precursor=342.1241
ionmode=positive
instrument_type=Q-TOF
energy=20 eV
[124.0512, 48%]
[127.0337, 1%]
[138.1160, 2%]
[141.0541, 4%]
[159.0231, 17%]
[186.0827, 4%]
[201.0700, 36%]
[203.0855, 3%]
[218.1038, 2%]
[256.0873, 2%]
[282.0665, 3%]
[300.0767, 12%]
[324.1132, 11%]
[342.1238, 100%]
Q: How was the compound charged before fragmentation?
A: [M+H]+
Q: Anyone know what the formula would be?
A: C13H19N5O4S
Q: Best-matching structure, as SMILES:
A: Cc1nn(C(C)C)c(C)c1S(=O)(=O)Nc1cnn(C)c1C(=O)O
Q: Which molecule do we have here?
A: 4-[3,5-dimethyl-1-(propan-2-yl)-1H-pyrazole-4-sulfonamido]-1-methyl-1H-pyrazole-5-carboxylic acid
